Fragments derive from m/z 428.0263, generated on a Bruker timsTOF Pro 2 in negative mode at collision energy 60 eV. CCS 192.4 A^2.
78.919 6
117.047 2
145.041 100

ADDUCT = [M-H]-
FORMULA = C19H16BrN3O4
FRAGMENTS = 145.041 C8H5N2O-, 78.919 Br-
DIAGNOSTIC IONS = 78.919 = bromide
SMILES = O=C(CCn1ncc(=O)c2ccccc21)Nc1cc2c(cc1Br)OCCO2
